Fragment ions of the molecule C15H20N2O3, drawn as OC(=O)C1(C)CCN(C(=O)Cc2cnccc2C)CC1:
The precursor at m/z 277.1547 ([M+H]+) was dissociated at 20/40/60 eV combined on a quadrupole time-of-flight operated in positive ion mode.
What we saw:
77.039 [0.04] 79.055 [0.04] 92.050 [0.03] 93.057 [0.02] 98.097 [0.05] 106.066 [0.35] 107.073 [0.23] 134.060 [0.29] 144.102 [0.03] 231.150 [0.04] 277.155 [1.00]
CCS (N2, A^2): 169.3
